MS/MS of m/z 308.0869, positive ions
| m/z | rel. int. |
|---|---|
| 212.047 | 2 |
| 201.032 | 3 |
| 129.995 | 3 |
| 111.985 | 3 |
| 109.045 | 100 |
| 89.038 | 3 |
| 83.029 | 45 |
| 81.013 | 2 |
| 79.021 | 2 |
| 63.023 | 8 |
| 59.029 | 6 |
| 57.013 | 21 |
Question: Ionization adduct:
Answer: [M+H]+
Question: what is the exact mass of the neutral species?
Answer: 307.0791
Question: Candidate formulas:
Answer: C14H14FN3O2S (+1.8 ppm), C13H13N3O6 (-2.6 ppm), C13H16ClF2NO3 (+3.1 ppm), C19H11F2NO (-4.1 ppm), C13H19ClFNO2S (-4.2 ppm); 24 CHNOPSFCl formulas within 5 ppm
Question: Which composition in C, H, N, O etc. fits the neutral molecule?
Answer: C14H14FN3O2S
Question: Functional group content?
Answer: amide; benzene ring; thiazole; aryl fluoride
Question: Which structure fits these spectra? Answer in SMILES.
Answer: CCNC(=O)c1nc(C(=O)NCc2ccccc2F)cs1
Question: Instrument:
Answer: Orbitrap ID-X, MSn scans merged into one pseudo-MS2
Question: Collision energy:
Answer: NCE 20/30/40/60 merged
